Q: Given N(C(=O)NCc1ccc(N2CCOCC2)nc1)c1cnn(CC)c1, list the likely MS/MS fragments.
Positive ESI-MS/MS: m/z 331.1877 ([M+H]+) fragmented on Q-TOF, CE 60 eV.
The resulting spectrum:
(92.050,18),
(106.065,31),
(132.068,23),
(133.040,38),
(133.077,43),
(134.084,87),
(176.083,100)
